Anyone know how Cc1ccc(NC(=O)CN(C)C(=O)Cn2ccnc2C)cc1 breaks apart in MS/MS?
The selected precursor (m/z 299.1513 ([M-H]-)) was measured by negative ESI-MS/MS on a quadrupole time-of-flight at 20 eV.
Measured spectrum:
+++, > 30 %: m/z 177.1035 192.0780
++, 5–30 %: m/z 81.0461 121.0410 299.1506
+, ≤ 5 %: m/z 106.0668 166.0981 177.0533
CCS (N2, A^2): 177.1
